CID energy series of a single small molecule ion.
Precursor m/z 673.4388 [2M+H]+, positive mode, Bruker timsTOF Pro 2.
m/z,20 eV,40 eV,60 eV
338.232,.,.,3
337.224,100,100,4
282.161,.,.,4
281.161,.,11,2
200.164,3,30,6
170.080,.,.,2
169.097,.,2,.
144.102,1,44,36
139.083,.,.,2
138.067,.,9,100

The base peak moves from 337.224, C17H29N4O3+, at the lowest energy to 138.067, C6H8N3O+, at the highest.
Q: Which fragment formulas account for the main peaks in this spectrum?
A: 337.224 C17H29N4O3+; 281.161 C13H21N4O3+; 200.164 C11H22NO2+; 144.102 C7H14NO2+; 138.067 C6H8N3O+
Q: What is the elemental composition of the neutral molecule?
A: C17H28N4O3
Q: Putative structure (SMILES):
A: O=C(Nc1cc(C)nn1C)N1CC(C(=O)OC(C)(C)C)CCC1C
